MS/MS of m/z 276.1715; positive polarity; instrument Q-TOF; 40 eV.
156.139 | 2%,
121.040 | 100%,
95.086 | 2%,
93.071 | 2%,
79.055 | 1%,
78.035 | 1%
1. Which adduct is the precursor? [M+H]+
2. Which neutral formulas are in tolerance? C13H26NO3P (-2.9 ppm), C15H21N3O2 (+3.1 ppm), C14H26ClNO2 (-3.6 ppm), C10H21F4N3O (+7.8 ppm); 9 CHNOPSFCl formulas within 10 ppm
3. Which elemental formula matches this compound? C15H21N3O2
4. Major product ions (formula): 121.040 C6H5N2O+
5. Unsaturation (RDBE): 7
6. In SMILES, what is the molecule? O=C(Nc1cccnc1)N1CCCC1C1CCOCC1
7. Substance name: 2-(oxan-4-yl)-N-(pyridin-3-yl)pyrrolidine-1-carboxamide
